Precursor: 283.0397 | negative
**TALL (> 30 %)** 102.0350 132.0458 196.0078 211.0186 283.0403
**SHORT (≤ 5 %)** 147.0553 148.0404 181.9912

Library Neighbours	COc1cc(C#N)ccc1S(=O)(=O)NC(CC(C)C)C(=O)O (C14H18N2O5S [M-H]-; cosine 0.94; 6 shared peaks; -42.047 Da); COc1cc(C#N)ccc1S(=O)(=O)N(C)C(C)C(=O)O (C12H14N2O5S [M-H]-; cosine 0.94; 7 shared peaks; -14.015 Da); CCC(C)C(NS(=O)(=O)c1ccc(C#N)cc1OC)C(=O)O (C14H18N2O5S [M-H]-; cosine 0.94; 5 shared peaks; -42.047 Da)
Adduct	[M-H]-
Candidate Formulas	C11H12N2O5S (+1.0 ppm), C10H10FN4O3P (-1.7 ppm), C8H13FN2O6S (-3.0 ppm), C7H3F3N10 (-8.6 ppm), C9H6F6N4 (-9.5 ppm); 52 CHNOPSFCl formulas within 10 ppm
Formula	C11H12N2O5S
Smiles	COc1cc(C#N)ccc1S(=O)(=O)NC(C)C(=O)O
Name	(2S)-2-(4-cyano-2-methoxybenzenesulfonamido)propanoic acid
Instrument	Bruker timsTOF Pro 2
Collision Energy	20 eV
Ccs	158.5
